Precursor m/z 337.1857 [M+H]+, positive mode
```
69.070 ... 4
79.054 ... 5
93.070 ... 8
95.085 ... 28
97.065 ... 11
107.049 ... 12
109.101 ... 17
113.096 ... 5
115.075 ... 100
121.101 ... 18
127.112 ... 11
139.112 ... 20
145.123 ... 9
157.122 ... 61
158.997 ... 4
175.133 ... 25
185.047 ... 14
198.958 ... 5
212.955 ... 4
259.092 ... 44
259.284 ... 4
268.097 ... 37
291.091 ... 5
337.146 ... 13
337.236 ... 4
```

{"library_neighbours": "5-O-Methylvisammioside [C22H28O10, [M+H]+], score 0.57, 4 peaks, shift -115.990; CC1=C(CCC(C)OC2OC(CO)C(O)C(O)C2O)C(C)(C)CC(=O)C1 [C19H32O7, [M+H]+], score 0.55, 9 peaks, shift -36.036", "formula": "C15H28O8", "precursor_ion": "C15H29O8+", "fragments": "175.133 C9H19O3+; 157.122 C9H17O2+; 139.112 C9H15O+; 115.075 C6H11O2+; 95.085 C7H11+", "neutral_losses": "C6H10O5 (an anhydrohexose) to 175.133; C6H12O6 (a hexose) to 157.122", "smiles": "C1(OCCC(CCO)C(C=C)CO)OC(CO)C(O)C(O)C1O", "instrument": "Orbitrap ID-X", "collision_energy": "20% (normalized)"}
